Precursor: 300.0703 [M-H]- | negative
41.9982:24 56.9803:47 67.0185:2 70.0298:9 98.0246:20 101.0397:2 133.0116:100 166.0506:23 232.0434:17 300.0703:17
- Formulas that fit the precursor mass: C8H17ClFN5O2S (+0.1 ppm), C10H14F3NO6 (+0.8 ppm), C16H15NO3S (+1.0 ppm), C9H15N7OS2 (-1.2 ppm), C8H19N3O5S2 (+3.2 ppm); 21 CHNOPSFCl formulas within 5 ppm
- Proposed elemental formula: C16H15NO3S
- Fragmentation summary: 232.0434 C12H10NO2S-; 166.0506 C8H8NO3-; 133.0116 C8H5S-; 98.0246 C4H4NO2-; 70.0298 C3H4NO-; 41.9982 CNO-
- Signature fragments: 41.9982 = cyanate
- RDBE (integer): 10
- 2D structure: CC(O)(CNC(=O)c1cc2ccccc2s1)c1ccco1
- Compound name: N-[2-(furan-2-yl)-2-hydroxypropyl]-1-benzothiophene-2-carboxamide
- Which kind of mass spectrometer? Orbitrap ID-X, MSn scans merged into one pseudo-MS2
- Energy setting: merged NCE 20/30/40/60
